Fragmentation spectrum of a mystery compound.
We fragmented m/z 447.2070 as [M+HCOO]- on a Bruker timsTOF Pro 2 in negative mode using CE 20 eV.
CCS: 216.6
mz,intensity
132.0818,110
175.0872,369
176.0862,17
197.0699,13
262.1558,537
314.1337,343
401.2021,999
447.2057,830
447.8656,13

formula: C21H30N4O2S
smiles: Cc1ccc(C(CN2CCOCC2)NC(=O)NCCc2sc(C)nc2C)cc1
